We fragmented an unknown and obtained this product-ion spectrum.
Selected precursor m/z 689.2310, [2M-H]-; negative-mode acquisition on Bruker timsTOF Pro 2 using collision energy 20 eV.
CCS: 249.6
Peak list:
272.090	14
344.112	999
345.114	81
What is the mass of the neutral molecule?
345.1188
Elemental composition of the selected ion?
C32H35F6N2O8-
Can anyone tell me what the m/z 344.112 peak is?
C16H17F3NO4-
Elemental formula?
C16H18F3NO4
Groups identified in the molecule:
carboxylic acid, amide, benzene ring, trifluoromethyl
Inferred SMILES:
CCN(CCC(=O)O)C(=O)C1CC1c1ccccc1OC(F)(F)F
